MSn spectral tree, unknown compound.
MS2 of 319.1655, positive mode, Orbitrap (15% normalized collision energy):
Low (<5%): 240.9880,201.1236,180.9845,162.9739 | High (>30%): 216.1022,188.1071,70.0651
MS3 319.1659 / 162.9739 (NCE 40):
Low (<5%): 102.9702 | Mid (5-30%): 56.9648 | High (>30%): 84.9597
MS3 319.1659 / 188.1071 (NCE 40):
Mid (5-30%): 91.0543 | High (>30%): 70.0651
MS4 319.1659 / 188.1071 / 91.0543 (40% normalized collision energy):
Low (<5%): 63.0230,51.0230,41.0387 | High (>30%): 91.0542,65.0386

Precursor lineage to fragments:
C17H23N2O4+, minus C5H9NO3 gives C12H14NO+, minus C5H7NO gives C7H7+
ADDUCT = [M+H]+
FORMULA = C17H22N2O4
CLASS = Organic acids and derivatives > Carboxylic acids and derivatives > Amino acids, peptides, and analogues
SMILES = CCOC(=O)CNC(=O)C1CCCN1C(=O)Cc1ccccc1
NAME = Noopept
